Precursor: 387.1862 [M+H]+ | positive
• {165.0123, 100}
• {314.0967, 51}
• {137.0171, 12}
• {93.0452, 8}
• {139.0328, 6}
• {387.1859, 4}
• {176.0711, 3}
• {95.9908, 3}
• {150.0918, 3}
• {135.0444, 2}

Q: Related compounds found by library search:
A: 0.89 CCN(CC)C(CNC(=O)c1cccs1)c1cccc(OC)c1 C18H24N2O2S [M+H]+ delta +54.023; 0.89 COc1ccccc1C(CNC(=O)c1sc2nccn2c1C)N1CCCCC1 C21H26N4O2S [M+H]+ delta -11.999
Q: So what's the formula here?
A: C20H26N4O2S
Q: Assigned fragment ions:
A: 314.0967 C16H16N3O2S+; 176.0711 C10H10NO2+; 165.0123 C7H5N2OS+; 139.0328 C6H7N2S+; 137.0171 C6H5N2S+
Q: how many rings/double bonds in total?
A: 10
Q: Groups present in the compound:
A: amide, methoxy, tertiary amine, benzene ring, imidazole, thiazole
Q: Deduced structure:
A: c1(C(CNC(=O)c2sc3nccn3c2C)N(CC)CC)cccc(OC)c1
Q: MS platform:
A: Bruker timsTOF Pro 2
Q: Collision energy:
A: 20/40/60 eV combined
Q: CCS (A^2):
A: 195.7
